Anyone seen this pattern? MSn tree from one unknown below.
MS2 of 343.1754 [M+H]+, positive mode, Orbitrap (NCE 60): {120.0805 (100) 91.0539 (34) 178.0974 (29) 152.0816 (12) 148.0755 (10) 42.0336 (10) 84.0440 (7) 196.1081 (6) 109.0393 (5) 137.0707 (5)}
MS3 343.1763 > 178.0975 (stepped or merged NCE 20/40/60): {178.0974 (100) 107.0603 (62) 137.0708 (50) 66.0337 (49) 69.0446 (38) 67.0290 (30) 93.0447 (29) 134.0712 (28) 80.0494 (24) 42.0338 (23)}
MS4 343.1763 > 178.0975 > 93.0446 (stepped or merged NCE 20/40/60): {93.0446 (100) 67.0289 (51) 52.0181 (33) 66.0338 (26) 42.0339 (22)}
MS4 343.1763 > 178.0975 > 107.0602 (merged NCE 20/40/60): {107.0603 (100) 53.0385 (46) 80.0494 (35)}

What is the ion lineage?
C18H23N4O3+ -(C9H11NO2)-> C9H12N3O+ -(C4H7NO)-> C5H5N2+
C18H23N4O3+ -(C9H11NO2)-> C9H12N3O+ -(C3H5NO)-> C6H7N2+
1. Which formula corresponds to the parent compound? C18H22N4O3
2. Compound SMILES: Cc1cc(=O)n(CC(=O)N(C)c2ccccc2)c(N2CCOCC2)n1
3. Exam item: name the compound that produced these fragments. N-METHYL-2-[4-METHYL-2-(MORPHOLIN-4-YL)-6-OXO-1,6-DIHYDROPYRIMIDIN-1-YL]-N-PHENYLACETAMIDE
